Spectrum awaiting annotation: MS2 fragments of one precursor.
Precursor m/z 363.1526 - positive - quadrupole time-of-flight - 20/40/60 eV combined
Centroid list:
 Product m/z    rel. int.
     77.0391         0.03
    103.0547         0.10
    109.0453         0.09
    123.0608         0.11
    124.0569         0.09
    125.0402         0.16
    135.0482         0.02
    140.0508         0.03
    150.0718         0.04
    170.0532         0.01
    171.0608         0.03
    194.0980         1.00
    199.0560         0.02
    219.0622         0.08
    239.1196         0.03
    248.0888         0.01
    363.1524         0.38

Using [M+H]+, the arithmetic 363.1526 - 1.0073 gives 362.1453 Da for M.
Formula: C19H20F2N2O3, +3.1 ppm, RDBE 10 (one of 92 candidates at 10 ppm).
Diagnostic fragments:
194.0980 C11H13FNO+, loss of C8H8FNO2
150.0718 C9H9FN+, loss of C10H12FNO3
125.0402 C7H6FO+, loss of C12H15FN2O2
109.0453 C7H6F+, loss of C12H15FN2O3; fluorobenzyl
77.0391 C6H5+, loss of C13H16F2N2O3; phenyl
Interpreted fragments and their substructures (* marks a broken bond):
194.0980 *C(c1ccccc1F)N1CCOCC1
125.0402 *Cc1ccc(O)c(F)c1
77.0391 *c1ccccc1*
The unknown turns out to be N-[(3-fluoro-4-hydroxyphenyl)methyl]-2-(2-fluorophenyl)-2-(morpholin-4-yl)acetamide; its formula is C19H20F2N2O3 and its SMILES is O=C(NCc1ccc(O)c(F)c1)C(c1ccccc1F)N1CCOCC1.
